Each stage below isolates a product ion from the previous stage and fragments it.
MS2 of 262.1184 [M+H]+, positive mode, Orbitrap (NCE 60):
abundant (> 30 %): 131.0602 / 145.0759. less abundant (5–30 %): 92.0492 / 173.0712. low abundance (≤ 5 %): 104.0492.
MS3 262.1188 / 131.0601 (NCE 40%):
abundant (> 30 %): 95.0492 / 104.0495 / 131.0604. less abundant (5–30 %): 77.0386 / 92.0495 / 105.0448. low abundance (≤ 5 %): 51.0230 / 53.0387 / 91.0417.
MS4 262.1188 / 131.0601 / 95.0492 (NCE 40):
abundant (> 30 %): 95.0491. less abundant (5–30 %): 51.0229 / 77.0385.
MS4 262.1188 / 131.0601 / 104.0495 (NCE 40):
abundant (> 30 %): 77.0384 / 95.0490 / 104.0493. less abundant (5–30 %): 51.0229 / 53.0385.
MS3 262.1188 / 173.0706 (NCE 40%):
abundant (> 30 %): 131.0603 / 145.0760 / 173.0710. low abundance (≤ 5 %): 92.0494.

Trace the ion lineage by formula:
C13H16N3O3+, minus C5H9NO3 gives C8H7N2+, minus CHN gives C7H6N+
C13H16N3O3+, minus C3H7NO2 gives C10H9N2O+
Top-ranked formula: C13H15N3O3
Tentative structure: CC(NC(=O)CCc1nc2ccccc2[nH]1)C(=O)O
